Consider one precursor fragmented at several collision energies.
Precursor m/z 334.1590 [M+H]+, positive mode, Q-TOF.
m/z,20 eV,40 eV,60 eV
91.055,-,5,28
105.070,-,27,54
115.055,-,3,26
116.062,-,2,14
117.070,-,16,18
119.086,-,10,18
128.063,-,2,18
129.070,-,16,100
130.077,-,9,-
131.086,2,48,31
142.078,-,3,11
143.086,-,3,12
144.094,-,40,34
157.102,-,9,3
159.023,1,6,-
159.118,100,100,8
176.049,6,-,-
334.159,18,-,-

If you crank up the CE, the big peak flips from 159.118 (C12H15+) to 129.070 (C10H9+).
Question: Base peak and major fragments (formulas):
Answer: 159.118 C12H15+; 144.094 C11H12+; 143.086 C11H11+; 142.078 C11H10+; 131.086 C10H11+; 129.070 C10H9+; 128.063 C10H8+; 119.086 C9H11+
Question: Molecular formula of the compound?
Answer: C17H23N3O2S
Question: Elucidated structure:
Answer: Cc1cccc2c1CC(C)(C)N(S(=O)(=O)c1cn(C)c(C)n1)C2
